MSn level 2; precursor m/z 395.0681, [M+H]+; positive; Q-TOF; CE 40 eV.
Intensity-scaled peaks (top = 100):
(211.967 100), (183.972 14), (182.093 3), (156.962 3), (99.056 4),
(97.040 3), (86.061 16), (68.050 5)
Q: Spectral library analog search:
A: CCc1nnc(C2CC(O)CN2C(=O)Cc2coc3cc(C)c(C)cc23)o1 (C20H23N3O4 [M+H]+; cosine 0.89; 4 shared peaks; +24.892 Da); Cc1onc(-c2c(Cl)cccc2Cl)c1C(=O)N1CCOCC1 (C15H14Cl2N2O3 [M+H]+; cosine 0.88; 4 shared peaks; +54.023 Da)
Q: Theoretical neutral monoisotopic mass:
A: 394.0599
Q: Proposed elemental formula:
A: C17H16Cl2N4O3
Q: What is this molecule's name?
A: (3R,5R)-1-(3,5-dichloro-1H-indole-2-carbonyl)-5-(5-ethyl-1,3,4-oxadiazol-2-yl)pyrrolidin-3-ol
Q: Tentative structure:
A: CCc1nnc(C2CC(O)CN2C(=O)c2[nH]c3ccc(Cl)cc3c2Cl)o1
